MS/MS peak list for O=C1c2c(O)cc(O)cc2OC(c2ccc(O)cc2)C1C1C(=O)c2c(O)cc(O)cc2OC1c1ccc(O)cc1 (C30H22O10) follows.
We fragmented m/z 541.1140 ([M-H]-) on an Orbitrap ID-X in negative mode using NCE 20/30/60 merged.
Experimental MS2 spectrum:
mz	Rel. Int.
57.0342	20
65.0029	15
83.0136	9
93.0342	10
107.0135	20
125.0240	100
151.0033	41
277.0488	10
309.0388	28
311.0548	8
345.1103	7
371.0908	25
415.0802	32
541.1113	15
